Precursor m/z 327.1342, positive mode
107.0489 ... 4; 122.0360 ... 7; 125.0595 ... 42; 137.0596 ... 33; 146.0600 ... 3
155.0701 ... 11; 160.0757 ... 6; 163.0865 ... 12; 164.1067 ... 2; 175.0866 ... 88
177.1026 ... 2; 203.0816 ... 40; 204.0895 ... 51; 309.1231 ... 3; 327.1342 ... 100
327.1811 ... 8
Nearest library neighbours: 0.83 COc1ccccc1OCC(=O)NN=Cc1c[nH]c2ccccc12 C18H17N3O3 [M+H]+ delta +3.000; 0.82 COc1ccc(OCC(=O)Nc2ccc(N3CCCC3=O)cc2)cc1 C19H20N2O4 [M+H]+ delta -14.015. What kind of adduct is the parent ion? [M+H]+. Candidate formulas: C9H20FN6O4P (+0.5 ppm), C18H24ClFS (-0.6 ppm), C18H18N2O4 (+0.8 ppm), C19H14N6 (-3.3 ppm), C15H25ClF2OS (-4.1 ppm); 26 CHNOPSFCl formulas within 5 ppm. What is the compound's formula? C18H18N2O4. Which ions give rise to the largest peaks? 204.0895 C11H12N2O2+; 203.0816 C11H11N2O2+; 175.0866 C10H11N2O+; 137.0596 C8H9O2+; 125.0595 C7H9O2+. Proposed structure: COc1ccccc1OCC(=O)Nc1ccc2c(c1)CC(=O)N2C. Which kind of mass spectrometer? Orbitrap ID-X. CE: NCE 20.
